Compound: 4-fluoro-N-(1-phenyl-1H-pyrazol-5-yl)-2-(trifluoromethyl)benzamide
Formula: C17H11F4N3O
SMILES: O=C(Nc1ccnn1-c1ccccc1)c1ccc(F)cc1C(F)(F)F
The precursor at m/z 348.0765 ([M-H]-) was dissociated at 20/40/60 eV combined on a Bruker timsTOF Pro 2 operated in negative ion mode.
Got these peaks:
348.0741(100%), 328.0714(13%), 308.0642(2%), 163.0178(70%), 143.0114(9%), 123.0051(7%).
